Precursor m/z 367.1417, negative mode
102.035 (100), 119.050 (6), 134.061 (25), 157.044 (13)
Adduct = [M+HCOO]-
Neutral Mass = 322.1430
Formula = C18H18N4O2
Fragments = 134.061 C8H8NO-; 119.050 C8H7O-; 102.035 C7H4N-
Smiles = N#Cc1ccc(CNC(=O)NCCc2cccc(C(N)=O)c2)cc1
Instrument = Bruker timsTOF Pro 2
Collision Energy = 60 eV
Ccs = 187.5
